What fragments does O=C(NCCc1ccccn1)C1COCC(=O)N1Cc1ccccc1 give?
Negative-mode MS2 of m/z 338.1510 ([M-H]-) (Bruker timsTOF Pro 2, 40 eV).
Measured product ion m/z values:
77.039	6
92.050	77
102.035	5
113.012	7
113.014	4
130.066	6
132.082	100
161.049	5
